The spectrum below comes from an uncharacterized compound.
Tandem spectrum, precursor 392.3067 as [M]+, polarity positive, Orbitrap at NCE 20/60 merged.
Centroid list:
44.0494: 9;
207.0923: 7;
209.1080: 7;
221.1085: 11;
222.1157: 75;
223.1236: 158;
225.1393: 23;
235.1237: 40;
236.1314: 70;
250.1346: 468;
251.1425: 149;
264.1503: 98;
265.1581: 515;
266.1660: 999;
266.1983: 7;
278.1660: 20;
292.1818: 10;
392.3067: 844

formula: C26H38N3+
smiles: CCCCCCCCC[n+]1c2cc(N(C)C)ccc2cc2ccc(N(C)C)cc21
